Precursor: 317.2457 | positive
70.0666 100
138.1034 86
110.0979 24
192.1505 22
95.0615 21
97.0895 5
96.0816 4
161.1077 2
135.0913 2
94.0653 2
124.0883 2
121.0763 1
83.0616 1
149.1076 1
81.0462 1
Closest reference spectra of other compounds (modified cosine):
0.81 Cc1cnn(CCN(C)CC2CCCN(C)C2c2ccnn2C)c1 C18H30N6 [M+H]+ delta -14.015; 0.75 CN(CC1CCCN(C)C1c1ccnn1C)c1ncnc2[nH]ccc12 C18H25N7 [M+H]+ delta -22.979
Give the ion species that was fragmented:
[M+H]+
Possible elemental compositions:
C19H31F3 (+2.0 ppm), C17H28N6 (+2.8 ppm), C16H33ClN4 (-3.0 ppm), C18H33FO3 (-9.3 ppm); 8 CHNOPSFCl formulas within 10 ppm
What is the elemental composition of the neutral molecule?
C17H28N6
Degrees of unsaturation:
7
SMILES:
CN(CCn1cccn1)CC1CCCN(C)C1c1ccnn1C
Which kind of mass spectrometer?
Bruker timsTOF Pro 2
CE:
40 eV
CCS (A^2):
171.3
